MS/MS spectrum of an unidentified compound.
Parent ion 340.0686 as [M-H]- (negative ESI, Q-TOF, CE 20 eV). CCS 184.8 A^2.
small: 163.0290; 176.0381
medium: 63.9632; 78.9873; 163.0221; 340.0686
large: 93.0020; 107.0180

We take [M-H]-, so the intact neutral weighs 340.0686 + 1.0073 = 341.0759 Da.
There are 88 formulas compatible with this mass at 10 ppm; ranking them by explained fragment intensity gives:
C13H13F2N5O2S +0.2 ppm, 100%
C15H19NO4S2 +1.0 ppm, 100%
C12H17F2NO6S +4.1 ppm, 100%
Candidate C15H19NO4S2 preferred (+1.0 ppm, RDBE 7); candidates such as C13H13F2N5O2S achieve the same coverage only with more heteroatom kinds.
The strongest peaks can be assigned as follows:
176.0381 C6H10NO3S-, loss of C9H8OS
163.0221 C9H7OS-, loss of C6H11NO3S
107.0180 C3H7O2S-, loss of C12H11NO2S
93.0020 C2H5O2S-, loss of C13H13NO2S
78.9873 CH3O2S-, loss of C14H15NO2S
63.9632 O2S-, loss of C15H18NO2S
Annotation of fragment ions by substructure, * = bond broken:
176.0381 *C(=O)NC(C)CS(=O)(=O)CC
163.0221 *c1ccc(-c2ccc(C)o2)s1
107.0180 *CS(=O)(=O)CC
93.0020 *S(=O)(=O)CC
Output: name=N-[1-(ethanesulfonyl)propan-2-yl]-5-(5-methylfuran-2-yl)thiophene-2-carboxamide; formula=C15H19NO4S2; smiles=CCS(=O)(=O)CC(C)NC(=O)c1ccc(-c2ccc(C)o2)s1
